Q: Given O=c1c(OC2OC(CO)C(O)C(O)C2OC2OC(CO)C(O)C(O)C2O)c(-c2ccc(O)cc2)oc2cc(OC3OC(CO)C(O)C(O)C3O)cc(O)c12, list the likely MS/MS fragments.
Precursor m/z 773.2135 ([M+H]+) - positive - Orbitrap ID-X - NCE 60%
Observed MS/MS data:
strong (>30%): 287.055 [C15H11O6+]
medium (5-30%): 85.028 [C4H5O2+]
weak (<5%): 69.033 [C4H5O+] 97.028 [C5H5O2+] 153.018 [C7H5O4+]
